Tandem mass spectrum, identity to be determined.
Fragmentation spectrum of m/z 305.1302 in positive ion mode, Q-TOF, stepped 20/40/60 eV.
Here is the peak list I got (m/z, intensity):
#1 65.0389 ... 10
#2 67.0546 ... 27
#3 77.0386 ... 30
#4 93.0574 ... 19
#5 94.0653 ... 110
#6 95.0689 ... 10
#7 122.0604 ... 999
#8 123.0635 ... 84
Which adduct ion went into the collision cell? [M+H]+. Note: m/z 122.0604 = C7H8NO+. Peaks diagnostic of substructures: 77.0386 = phenyl. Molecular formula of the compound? C16H17FN2O3. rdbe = 9. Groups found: ester; amide; methoxy; benzene ring; aryl fluoride. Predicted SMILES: COC(=O)C(NC(=O)c1[nH]c(C)cc1C)c1ccccc1F.
